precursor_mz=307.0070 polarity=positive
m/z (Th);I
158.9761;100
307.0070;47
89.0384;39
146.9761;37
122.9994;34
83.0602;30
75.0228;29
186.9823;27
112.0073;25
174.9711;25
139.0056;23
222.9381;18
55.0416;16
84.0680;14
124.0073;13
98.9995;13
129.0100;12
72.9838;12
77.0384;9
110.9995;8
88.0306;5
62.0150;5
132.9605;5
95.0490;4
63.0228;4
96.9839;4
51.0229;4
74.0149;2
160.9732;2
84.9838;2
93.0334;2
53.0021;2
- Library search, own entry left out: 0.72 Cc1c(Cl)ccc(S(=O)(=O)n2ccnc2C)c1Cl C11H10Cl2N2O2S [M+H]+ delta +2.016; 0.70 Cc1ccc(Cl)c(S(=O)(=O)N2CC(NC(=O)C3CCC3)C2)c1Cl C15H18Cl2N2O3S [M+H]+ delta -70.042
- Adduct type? [M+H]+
- Neutral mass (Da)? 305.9997
- Molecular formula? C11H12Cl2N2O2S
- Which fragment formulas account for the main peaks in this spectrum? 222.9381 C7H5Cl2O2S+; 158.9761 C7H5Cl2+; 146.9761 C6H5Cl2+; 122.9994 C7H4Cl+; 89.0384 C7H5+; 84.0680 C4H8N2+; 83.0602 C4H7N2+; 55.0416 C3H5N+
- Canonical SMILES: CC1=NCCN1S(=O)(=O)c1cc(C)c(Cl)cc1Cl
- Instrument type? Orbitrap ID-X, MSn scans merged into one pseudo-MS2
- Energy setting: merged NCE 20/40/45/60
